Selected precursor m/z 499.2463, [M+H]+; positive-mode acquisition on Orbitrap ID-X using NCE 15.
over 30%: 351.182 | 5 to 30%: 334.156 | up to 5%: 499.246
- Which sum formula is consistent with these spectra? C28H30N6O3
- What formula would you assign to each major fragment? 351.182 C20H23N4O2+; 334.156 C20H20N3O2+
- Notes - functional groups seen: lactam, ketone, aniline nitrogen, urea, benzene ring, pyridine
- Top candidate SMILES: CNc1cccc(NC(=O)NC2N=C(c3ccccn3)c3ccccc3N(CC(=O)C(C)(C)C)C2=O)c1
- Chemical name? Sograzepide
